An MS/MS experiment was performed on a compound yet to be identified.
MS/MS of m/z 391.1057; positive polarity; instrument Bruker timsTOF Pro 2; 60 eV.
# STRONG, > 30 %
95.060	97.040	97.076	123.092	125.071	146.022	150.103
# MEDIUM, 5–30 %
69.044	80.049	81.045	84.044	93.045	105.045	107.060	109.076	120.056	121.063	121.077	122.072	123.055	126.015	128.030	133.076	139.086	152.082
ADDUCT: [M+H]+
FORMULA: C15H17F3N4O3S
SMILES: FC(F)(F)c1ccc(S(=O)(=O)N2CCOC(c3cnn(CC)c3)C2)cn1
NAME: 2-(1-ethyl-1H-pyrazol-4-yl)-4-{[6-(trifluoromethyl)pyridin-3-yl]sulfonyl}morpholine
